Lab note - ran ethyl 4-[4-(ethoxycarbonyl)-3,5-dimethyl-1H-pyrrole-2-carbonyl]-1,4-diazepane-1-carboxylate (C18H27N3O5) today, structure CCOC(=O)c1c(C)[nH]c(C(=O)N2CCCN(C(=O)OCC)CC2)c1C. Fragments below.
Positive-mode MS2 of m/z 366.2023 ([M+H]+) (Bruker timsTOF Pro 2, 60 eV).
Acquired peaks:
ions <- data.frame(mz = c(82.0651, 84.0808, 92.0493, 94.0650, 98.0838, 99.0554, 99.0918, 101.1074, 102.0553, 120.0444, 122.0605, 127.0872, 138.0550, 148.0395, 166.0504, 194.0809),
  intensity = c(45, 75, 85, 84, 43, 174, 189, 79, 79, 236, 76, 230, 32, 159, 999, 56),
  ann = c("C5H8N+", "C5H10N+", "C6H6N+", "C6H8N+", "C5H10N2+", "C4H7N2O+", "C5H11N2+", "C5H13N2+", "C4H8NO2+", "C7H6NO+", "C7H8NO+", "C6H11N2O+", "C7H8NO2+", "C8H6NO2+", "C8H8NO3+", "C10H12NO3+"))
CCS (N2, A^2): 186.9
